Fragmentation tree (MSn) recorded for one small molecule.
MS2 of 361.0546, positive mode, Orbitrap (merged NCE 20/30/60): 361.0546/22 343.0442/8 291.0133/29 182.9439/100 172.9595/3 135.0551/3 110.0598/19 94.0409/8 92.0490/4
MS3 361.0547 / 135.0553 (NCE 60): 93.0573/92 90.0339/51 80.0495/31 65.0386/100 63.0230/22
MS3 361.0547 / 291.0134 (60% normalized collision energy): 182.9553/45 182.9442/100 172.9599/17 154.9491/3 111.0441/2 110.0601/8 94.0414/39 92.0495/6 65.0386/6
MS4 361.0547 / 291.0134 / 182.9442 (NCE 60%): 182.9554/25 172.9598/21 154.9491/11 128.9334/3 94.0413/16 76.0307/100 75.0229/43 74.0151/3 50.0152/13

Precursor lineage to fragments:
C17H18BrN2O2+, minus C10H11BrO gives C7H7N2O+
C17H18BrN2O2+, minus C4H6O gives C13H12BrN2O+, minus C6H8N2 gives C7H4BrO+
By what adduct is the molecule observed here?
[M+H]+
Which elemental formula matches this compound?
C17H17BrN2O2
State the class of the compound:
Benzenoids > Benzene and substituted derivatives > Anilides
SMILES:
CCCC(=O)Nc1cccc(NC(=O)c2ccccc2Br)c1
